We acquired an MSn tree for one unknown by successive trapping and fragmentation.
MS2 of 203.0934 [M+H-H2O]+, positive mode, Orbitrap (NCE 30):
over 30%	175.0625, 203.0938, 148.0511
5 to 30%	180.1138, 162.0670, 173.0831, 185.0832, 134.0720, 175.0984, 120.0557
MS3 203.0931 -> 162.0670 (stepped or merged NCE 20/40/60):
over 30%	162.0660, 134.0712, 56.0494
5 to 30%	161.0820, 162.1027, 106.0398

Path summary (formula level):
C10H11N4O+ -(C2H3N)-> C8H8N3O+
Question: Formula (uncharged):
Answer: C10H12N4O2
Question: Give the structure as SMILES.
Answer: CCn1cc(-c2nn(C)cc2C(=O)O)cn1
